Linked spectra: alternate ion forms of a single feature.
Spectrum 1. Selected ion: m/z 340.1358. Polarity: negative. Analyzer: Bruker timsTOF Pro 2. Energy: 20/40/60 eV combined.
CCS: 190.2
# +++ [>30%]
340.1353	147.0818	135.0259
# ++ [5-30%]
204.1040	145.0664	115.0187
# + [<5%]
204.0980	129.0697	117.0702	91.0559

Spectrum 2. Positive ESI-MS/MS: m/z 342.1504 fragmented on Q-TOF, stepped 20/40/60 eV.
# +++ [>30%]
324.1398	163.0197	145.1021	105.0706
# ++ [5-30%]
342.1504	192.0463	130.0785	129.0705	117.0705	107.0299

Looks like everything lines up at 341.1431 from 340.1358 as [M-H]-, 341.1431 from 342.1504 as [M+H]+ neutral.
formula: C20H20FNO3
fragments: from the [M-H]- precursor, 147.0818 C10H11O-, 145.0664 C10H9O-, 135.0259 C8H4FO-, 129.0697 C10H9-, 115.0187 C8H3O-
smiles: Cc1ccc(CC(CO)CNC(=O)c2cc3cc(F)ccc3o2)cc1
